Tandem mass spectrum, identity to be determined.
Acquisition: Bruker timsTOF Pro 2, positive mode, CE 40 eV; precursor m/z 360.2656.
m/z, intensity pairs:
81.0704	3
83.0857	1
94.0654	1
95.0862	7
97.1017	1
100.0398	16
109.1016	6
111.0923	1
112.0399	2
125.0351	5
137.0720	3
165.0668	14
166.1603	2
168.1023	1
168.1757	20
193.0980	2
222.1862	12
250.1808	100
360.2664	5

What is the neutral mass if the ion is [M+H]+? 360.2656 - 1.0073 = 359.2583 Da.
With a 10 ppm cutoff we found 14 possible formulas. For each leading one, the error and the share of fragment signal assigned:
C18H34FN3O3 -0.3 ppm, 37%
C21H33N3O2 +2.9 ppm, 100%
C11H31F2N9O2 +4.0 ppm, 56%
C16H34ClN7 +5.3 ppm, 74%
C14H30FN9O +7.2 ppm, 79%
In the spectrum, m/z 165.0668 is attributed to C8H9N2O2+ from C21H33N3O2, which C14H30FN9O cannot reproduce.
With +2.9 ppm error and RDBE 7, C21H33N3O2 fits the fragments better than the alternatives.
Explained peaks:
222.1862 C14H24NO+, loss of C7H10N2O
168.1757 C11H22N+, loss of C10H12N2O2
165.0668 C8H9N2O2+, loss of C13H25N
137.0720 C7H9N2O+, loss of C14H25NO
125.0351 C5H5N2O2+, loss of C16H29N
109.1016 C8H13+, loss of C13H21N3O2
95.0862 C7H11+, loss of C14H23N3O2
Substructures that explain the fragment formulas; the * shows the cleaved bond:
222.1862 *CCC(=O)N1CCCC2(CCCCC2)CC1
168.1757 *N1CCCC2(CCCCC2)CC1
137.0720 *c1nc(C2CCCC2)no1
125.0351 *C(=O)CCc1nc(*)no1
Note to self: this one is O=C(CCc1nc(C2CCCC2)no1)N1CCCC2(CCCCC2)CC1, C21H33N3O2.
